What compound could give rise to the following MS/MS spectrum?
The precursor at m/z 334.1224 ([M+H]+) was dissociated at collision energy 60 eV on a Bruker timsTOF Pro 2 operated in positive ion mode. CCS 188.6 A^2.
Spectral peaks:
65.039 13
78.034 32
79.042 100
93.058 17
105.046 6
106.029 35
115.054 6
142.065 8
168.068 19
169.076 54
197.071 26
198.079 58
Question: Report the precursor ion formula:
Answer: C16H20N3O3S+
Question: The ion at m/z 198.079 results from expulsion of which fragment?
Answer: C4H10NO2S
Question: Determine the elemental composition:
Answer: C16H19N3O3S
Question: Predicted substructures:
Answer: amide, sulfonamide, benzene ring, pyridine
Question: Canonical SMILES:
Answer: CC(C)N(C)S(=O)(=O)c1ccc(NC(=O)c2ccncc2)cc1
Question: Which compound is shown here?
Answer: N-{4-[methyl(propan-2-yl)sulfamoyl]phenyl}pyridine-4-carboxamide
